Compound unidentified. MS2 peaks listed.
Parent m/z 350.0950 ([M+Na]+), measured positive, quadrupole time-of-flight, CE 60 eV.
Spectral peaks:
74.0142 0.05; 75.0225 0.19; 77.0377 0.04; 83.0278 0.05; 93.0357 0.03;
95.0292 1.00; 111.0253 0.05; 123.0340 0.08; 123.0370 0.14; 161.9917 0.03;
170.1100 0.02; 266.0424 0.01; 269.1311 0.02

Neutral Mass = 327.1053
Fragments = 95.0292 C6H4F+; 77.0377 C6H5+; 75.0225 C6H3+
Formula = C14H18FN3O3S
Name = N-ethyl-2-fluoro-N-[(5-propyl-1,2,4-oxadiazol-3-yl)methyl]benzene-1-sulfonamide
Smiles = CCCc1nc(CN(CC)S(=O)(=O)c2ccccc2F)no1
